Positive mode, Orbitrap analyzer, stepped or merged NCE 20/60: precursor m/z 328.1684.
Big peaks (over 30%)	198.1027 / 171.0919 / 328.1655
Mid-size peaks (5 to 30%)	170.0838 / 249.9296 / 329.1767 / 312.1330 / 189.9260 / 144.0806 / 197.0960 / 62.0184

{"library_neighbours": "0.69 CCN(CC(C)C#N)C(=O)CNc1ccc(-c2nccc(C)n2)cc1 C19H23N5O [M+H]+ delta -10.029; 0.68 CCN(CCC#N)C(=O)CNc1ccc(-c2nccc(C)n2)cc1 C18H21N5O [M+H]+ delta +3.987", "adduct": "[M]+", "formula": "C21H20N4", "fragments": "198.1027 C12H12N3+, 171.0919 C11H11N2+, 170.0838 C11H10N2+, 144.0806 C10H10N+", "class": "Organoheterocyclic compounds > Indoles and derivatives > Tryptamines and derivatives", "smiles": "c1ccc2c(CCNc3ccc(Nc4ccncc4)cc3)c[nH]c2c1", "name": "Serdemetan"}
